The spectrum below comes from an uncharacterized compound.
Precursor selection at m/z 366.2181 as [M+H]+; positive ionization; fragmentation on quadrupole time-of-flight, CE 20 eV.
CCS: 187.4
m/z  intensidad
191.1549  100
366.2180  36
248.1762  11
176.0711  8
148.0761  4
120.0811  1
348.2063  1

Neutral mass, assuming [M+H]+: 366.2181 - 1.0073 = 365.2108 Da.
A 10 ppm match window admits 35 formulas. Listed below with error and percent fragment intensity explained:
C22H27N3O2 +1.4 ppm, 99%
C19H28FN3O3 -1.8 ppm, 99%
C12H25F2N9O2 +2.5 ppm, 89%
C15H24FN9O +5.6 ppm, 93%
C19H31N3O2S -7.9 ppm, 99%
Result: C22H27N3O2 (+1.4 ppm, RDBE 11). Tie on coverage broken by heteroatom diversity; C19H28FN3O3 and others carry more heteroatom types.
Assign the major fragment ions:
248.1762 C14H22N3O+, loss of C8H6O
191.1549 C12H19N2+, loss of C10H9NO2
176.0711 C10H10NO2+, loss of C12H18N2
148.0761 C9H10NO+, loss of C13H18N2O
Portions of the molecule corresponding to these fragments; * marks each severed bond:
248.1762 *NCC(=O)N1CCN(c2cccc(C)c2C)CC1
191.1549 *N1CCN(c2cccc(C)c2C)CC1
176.0711 *C(=O)CNC(=O)Cc1ccccc1
148.0761 *CNC(=O)Cc1ccccc1
In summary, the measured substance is Cc1cccc(N2CCN(C(=O)CNC(=O)Cc3ccccc3)CC2)c1C, of composition C22H27N3O2.
